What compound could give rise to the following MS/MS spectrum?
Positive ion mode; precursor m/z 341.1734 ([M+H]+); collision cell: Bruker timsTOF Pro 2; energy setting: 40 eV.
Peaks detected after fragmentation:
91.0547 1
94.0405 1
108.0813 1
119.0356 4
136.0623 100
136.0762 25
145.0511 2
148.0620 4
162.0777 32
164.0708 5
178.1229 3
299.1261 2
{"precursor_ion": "C17H21N6O2+", "formula": "C17H20N6O2", "rdbe": "11", "smiles": "CC(C)Oc1cccc(NC(=O)C(C)n2cnc3c(N)ncnc32)c1", "name": "2-(6-amino-9H-purin-9-yl)-N-[3-(propan-2-yloxy)phenyl]propanamide"}
